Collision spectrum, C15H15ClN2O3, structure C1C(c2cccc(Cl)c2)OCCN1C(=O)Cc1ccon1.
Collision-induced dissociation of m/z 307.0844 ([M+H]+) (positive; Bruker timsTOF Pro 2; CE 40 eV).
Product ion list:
82.0298 88
103.0549 25
125.0162 45
127.0552 26
128.0622 40
130.0659 56
144.0819 32
145.0893 34
153.0342 35
154.0421 28
180.0586 51
198.0689 100
Ion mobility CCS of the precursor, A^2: 170.7
